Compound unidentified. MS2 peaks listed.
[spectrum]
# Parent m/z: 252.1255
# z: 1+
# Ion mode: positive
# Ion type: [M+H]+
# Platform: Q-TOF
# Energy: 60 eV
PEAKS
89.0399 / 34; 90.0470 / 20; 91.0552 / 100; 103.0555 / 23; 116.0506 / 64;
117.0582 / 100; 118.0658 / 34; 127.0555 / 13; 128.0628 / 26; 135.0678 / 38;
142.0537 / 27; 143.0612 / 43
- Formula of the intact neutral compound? C14H13N5
- Which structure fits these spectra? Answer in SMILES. Cc1nc2ccc(N3Cc4ccccc4C3)nn2n1
